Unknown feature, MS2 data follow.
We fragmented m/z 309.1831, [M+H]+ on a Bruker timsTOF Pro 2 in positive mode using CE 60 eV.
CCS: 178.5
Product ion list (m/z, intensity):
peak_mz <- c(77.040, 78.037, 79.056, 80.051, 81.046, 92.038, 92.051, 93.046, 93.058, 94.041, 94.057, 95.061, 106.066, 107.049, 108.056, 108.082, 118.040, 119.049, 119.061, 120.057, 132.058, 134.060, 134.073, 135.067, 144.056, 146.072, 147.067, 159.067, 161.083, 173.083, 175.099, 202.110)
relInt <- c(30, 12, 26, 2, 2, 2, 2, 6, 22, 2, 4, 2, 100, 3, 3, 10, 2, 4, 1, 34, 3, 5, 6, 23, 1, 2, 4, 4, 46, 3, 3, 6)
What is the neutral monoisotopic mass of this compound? 308.1749
Write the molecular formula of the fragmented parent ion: C17H21N6+
Annotate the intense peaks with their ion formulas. 161.083 C8H9N4+; 135.067 C6H7N4+; 120.057 C6H6N3+; 106.066 C7H8N+; 77.040 C6H5+
What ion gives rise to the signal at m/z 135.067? C6H7N4+
Neutral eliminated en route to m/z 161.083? C9H12N2
Give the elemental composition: C17H20N6
Count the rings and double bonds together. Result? 11
Detected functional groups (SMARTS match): tertiary amine, aniline nitrogen, pyridine, pyrrolidine, imidazole
Annotated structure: Cc1ncccc1CN1CCC(Nc2ccc3nccn3n2)C1
